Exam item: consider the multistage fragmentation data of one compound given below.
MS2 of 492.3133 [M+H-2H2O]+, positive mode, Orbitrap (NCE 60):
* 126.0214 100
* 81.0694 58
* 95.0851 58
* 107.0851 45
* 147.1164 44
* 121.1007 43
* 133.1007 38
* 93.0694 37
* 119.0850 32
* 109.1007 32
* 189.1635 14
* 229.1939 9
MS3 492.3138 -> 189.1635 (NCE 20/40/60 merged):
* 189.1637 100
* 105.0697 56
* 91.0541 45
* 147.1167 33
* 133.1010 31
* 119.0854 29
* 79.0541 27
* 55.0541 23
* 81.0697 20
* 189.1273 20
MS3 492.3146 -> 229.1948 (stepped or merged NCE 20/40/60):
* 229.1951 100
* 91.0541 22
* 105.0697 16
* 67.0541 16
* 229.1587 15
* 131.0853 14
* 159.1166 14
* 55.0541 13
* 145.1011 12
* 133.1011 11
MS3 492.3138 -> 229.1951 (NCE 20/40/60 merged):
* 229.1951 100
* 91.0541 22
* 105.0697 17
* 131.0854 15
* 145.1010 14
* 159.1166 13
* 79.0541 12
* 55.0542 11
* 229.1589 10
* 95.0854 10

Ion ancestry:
C28H46NO4S+ -(C14H25NO4S)-> C14H21+
C28H46NO4S+ -(C11H21NO4S)-> C17H25+
C28H46NO4S+ -(C11H21NO4S)-> C17H25+
1. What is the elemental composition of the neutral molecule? C28H49NO6S
2. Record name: Tauro-Obeticholic acid
3. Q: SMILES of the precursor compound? CCC1C(O)C2C3CCC(C(C)CCC(=O)NCCS(=O)(=O)O)C3(C)CCC2C2(C)CCC(O)CC12
